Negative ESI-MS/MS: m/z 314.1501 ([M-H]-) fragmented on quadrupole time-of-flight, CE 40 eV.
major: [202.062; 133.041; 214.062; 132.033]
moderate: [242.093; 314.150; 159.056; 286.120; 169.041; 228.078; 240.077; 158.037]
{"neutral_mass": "315.1583", "precursor_ion": "C17H20N3O3-", "fragments": "214.062 C11H8N3O2-, 202.062 C10H8N3O2-, 133.041 C7H5N2O-", "formula": "C17H21N3O3", "rdbe": "9", "groups": "amide; benzene ring; imidazole", "smiles": "CCOC1CC(NC(=O)c2ccc3[nH]c(=O)[nH]c3c2)C12CCC2"}
